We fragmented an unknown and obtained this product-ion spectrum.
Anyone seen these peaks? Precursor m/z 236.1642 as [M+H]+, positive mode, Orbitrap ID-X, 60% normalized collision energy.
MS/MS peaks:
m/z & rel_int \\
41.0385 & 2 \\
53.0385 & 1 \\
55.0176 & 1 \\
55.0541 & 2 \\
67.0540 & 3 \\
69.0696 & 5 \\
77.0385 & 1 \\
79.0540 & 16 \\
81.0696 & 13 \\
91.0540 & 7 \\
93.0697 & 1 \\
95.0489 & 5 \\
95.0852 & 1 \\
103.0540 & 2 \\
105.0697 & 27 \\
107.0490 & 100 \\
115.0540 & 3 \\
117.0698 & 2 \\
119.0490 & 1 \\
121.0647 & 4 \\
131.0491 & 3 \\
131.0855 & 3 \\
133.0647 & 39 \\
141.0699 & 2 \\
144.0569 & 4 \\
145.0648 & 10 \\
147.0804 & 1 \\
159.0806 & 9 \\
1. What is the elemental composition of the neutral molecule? C14H21NO2
2. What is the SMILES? c1cc(O)ccc1C(CN)C1(O)CCCCC1
